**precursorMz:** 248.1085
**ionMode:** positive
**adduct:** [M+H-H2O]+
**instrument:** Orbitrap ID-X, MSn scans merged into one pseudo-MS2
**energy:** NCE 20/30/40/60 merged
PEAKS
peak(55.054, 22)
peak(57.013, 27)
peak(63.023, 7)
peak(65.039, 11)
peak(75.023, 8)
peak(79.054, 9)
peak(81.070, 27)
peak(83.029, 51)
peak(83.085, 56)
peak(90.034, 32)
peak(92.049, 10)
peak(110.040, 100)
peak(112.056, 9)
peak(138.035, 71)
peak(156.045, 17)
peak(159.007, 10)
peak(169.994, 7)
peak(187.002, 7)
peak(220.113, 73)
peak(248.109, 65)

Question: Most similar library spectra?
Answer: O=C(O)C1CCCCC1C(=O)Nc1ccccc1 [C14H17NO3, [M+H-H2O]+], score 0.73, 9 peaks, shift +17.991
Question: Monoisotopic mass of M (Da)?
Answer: 265.1114
Question: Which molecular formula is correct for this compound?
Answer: C14H16FNO3
Question: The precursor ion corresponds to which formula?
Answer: C14H15FNO2+
Question: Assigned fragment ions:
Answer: 220.113 C13H15FNO+; 138.035 C7H5FNO+; 110.040 C6H5FN+
Question: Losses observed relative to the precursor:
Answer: CO (carbon monoxide) to 220.113
Question: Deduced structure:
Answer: O=C(O)C1CCCCC1C(=O)Nc1ccccc1F
